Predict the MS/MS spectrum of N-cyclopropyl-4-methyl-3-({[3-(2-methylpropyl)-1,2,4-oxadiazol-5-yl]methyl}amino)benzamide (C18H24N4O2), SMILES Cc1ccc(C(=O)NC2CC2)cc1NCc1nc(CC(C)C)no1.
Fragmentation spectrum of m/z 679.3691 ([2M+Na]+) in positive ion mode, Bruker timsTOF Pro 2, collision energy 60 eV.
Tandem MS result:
- Major [above 30% of base peak]: 351.179
- Moderate [5-30%]: 164.108
Collision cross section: 254.8
